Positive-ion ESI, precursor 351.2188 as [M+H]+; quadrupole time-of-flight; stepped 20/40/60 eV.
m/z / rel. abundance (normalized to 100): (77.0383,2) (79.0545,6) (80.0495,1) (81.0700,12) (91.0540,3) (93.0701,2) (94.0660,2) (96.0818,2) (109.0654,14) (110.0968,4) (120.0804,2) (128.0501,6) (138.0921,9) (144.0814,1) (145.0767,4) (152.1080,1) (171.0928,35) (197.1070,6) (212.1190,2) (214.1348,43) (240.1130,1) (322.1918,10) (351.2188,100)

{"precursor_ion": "C21H27N4O+", "fragments": "322.1918 C20H24N3O+, 214.1348 C13H16N3+, 197.1070 C13H13N2+, 171.0928 C11H11N2+, 138.0921 C8H12NO+, 128.0501 C9H6N+, 109.0654 C7H9O+, 81.0700 C6H9+", "formula": "C21H26N4O", "rdbe": "11", "groups": "amide; secondary amine; aniline nitrogen; benzene ring; pyridine; piperidine; piperazine", "smiles": "O=C(C1CC12CCNCC2)N1CCN(c2ccc3ccccc3n2)CC1"}
